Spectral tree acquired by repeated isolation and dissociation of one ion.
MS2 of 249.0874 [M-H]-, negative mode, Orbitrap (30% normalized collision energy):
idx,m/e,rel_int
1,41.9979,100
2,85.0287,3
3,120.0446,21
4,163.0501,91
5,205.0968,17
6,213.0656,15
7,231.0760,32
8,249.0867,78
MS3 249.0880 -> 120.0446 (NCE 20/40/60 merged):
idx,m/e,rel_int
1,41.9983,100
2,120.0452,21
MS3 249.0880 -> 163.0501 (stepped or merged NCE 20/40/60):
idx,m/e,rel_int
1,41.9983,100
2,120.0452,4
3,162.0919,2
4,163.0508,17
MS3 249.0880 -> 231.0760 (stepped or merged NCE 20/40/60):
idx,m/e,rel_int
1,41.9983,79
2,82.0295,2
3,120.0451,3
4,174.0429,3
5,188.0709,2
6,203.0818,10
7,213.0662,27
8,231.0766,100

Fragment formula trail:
C12H13N2O4- -(C5H7NO3)-> C7H6NO-
C12H13N2O4- -(C4H6O2)-> C8H7N2O2-
C12H13N2O4- -(H2O)-> C12H11N2O3-
What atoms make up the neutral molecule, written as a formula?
C12H14N2O4
Annotated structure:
NC(=O)c1cccc(C(=O)NCCCC(=O)O)c1
